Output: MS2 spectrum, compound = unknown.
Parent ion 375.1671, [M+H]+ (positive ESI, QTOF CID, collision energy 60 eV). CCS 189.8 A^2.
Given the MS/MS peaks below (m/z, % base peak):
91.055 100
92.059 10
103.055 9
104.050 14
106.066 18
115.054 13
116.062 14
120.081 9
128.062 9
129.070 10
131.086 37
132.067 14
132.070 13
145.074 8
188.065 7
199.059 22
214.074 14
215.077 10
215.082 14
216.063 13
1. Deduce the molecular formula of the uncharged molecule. C21H21F3N2O
2. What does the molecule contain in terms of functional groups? amide, tertiary amine, benzene ring, trifluoromethyl
3. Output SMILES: O=C(Nc1cccc2c1CN(CC(F)(F)F)C2)C(c1ccccc1)C1CC1
